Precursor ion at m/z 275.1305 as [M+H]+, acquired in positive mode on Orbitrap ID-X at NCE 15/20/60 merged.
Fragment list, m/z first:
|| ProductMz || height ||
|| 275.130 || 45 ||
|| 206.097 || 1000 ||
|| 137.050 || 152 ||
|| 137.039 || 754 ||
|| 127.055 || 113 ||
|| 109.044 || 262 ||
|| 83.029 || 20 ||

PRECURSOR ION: C14H16FN4O+
FORMULA: C14H15FN4O
RDBE: 9
GROUPS: amide; benzene ring; aryl fluoride
SMILES: Cc1cc(C(=O)NC2CC(n3cncn3)C2)ccc1F
